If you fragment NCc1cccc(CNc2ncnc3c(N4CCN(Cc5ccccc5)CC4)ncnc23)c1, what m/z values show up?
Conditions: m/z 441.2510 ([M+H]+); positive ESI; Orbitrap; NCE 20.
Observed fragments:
large (above 30% of base peak) | 308.1627 [C16H18N7+]
medium (5-30%) | 120.0807 [C8H10N+] 160.1121 [C11H14N+] 161.1074 [C10H13N2+] 441.2519 [C25H29N8+]
small (below 5%) | 91.0541 [C7H7+] 291.1363 [C16H15N6+] 398.2098 [C23H24N7+]
